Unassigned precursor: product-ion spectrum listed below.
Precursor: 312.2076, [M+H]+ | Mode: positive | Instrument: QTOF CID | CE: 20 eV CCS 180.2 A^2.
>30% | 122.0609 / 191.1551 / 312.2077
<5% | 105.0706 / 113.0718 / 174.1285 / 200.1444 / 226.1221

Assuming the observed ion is [M+H]+, M is 312.2076 - 1.0073 = 311.2003 Da.
Even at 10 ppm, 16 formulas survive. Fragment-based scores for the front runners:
C19H25N3O +1.8 ppm, 100%
C16H26FN3O2 -1.9 ppm, 95%
C17H30NO2P -3.5 ppm, 94%
C18H30ClNO -4.1 ppm, 91%
C16H29N3OS -9.0 ppm, 95%
Of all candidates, C19H25N3O explains the product ions best (+1.8 ppm, RDBE 9).
Consistent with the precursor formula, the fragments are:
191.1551 C12H19N2+, loss of C7H7NO
174.1285 C12H16N+, loss of C7H10N2O
122.0609 C7H8NO+, loss of C12H18N2
105.0706 C8H9+, loss of C11H17N3O
Output: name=2,5-dimethyl-N-{1-[(4-methylphenyl)methyl]pyrrolidin-3-yl}-1H-pyrrole-3-carboxamide; formula=C19H25N3O; smiles=C1(NC(=O)c2cc(C)[nH]c2C)CCN(Cc2ccc(C)cc2)C1
